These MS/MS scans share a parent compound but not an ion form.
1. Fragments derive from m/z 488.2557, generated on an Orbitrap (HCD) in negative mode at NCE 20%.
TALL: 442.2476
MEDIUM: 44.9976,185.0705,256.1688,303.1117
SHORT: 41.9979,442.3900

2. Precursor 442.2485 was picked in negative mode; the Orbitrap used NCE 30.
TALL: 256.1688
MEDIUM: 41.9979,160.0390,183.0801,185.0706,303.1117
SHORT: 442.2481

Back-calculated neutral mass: 443.2575 from 488.2557 as [M+HCOO]-; 443.2558 from 442.2485 as [M-H]-.
FORMULA	C28H33N3O2
FRAGMENTS	from the [M+HCOO]- precursor, 41.9979 CNO-
NAME	EiM08-30567
SMILES	c1(CCNC(=O)C2c3ccccc3C(=O)N(CCCC)C23CCCC3)c[nH]c2ccccc12
